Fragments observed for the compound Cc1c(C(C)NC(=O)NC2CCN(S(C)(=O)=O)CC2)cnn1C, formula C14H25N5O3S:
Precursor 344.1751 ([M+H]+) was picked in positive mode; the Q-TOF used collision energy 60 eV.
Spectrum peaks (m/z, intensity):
strong (>30%): 123.092
medium (5-30%): 97.077 82.066
weak (<5%): 166.098 108.069 81.058 80.050 67.043
